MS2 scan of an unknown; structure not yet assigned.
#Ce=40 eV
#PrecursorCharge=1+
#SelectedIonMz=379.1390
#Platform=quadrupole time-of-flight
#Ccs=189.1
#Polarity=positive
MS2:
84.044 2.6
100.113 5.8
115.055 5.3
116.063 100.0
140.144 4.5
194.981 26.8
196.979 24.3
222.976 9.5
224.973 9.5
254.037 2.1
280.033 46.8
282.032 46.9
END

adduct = [M+H]+
precursor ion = C19H28BrN2O+
formula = C19H27BrN2O
rdbe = 7
smiles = CC1CCN(C(C)CNC(=O)C2(c3cccc(Br)c3)CC2)CC1
